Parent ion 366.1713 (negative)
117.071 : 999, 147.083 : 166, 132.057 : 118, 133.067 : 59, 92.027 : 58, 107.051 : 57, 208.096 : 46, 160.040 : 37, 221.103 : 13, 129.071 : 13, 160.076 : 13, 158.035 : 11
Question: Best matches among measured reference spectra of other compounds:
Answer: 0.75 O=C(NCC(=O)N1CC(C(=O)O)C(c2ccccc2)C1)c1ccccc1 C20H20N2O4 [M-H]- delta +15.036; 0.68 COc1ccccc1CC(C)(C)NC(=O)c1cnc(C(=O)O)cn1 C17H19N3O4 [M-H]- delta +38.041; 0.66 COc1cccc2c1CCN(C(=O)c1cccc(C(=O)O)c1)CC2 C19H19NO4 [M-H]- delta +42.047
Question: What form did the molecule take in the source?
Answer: [M-H]-
Question: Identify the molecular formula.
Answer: C22H25NO4
Question: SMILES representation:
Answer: COc1cccc(C(C)(CC(=O)O)NC(=O)C2CCCc3ccccc32)c1
Question: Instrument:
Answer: Bruker timsTOF Pro 2
Question: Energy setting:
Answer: 60 eV
Question: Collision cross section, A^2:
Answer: 190.9
